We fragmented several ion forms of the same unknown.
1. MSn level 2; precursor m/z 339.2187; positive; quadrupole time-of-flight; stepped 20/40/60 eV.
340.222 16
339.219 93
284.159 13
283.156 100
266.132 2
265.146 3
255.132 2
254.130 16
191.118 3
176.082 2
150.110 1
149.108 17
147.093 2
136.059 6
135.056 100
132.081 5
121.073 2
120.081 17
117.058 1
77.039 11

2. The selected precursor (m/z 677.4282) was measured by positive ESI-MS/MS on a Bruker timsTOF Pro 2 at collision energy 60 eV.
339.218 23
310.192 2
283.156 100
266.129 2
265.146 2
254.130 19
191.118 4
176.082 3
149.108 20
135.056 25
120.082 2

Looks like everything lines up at 338.2114 from 339.2187 as [M+H]+, 338.2105 from 677.4282 as [2M+H]+ neutral.
Formula:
C20H26N4O
Propose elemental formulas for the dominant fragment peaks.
from the [2M+H]+ precursor, 339.218 C20H27N4O+, 283.156 C16H19N4O+, 254.130 C15H16N3O+, 149.108 C9H13N2+, 135.056 C7H7N2O+
Report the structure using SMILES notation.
CC(C)(C)n1nc(C(=O)Nc2ccc3c(c2)CNCC3)cc1C1CC1
Identity:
1-tert-butyl-5-cyclopropyl-N-(1,2,3,4-tetrahydroisoquinolin-7-yl)-1H-pyrazole-3-carboxamide
